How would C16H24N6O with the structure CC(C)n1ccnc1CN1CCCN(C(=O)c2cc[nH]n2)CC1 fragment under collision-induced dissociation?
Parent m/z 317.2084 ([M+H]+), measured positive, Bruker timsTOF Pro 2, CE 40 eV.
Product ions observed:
(81.045) 50 [C4H5N2+] / (95.024) 9 [C4H3N2O+] / (123.092) 42 [C7H11N2+] / (124.051) 3 [C5H6N3O+] / (152.083) 11 [C7H10N3O+] / (164.083) 100 [C8H10N3O+]
(175.062) 2 / (207.125) 10 [C10H15N4O+]
Collision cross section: 173.7
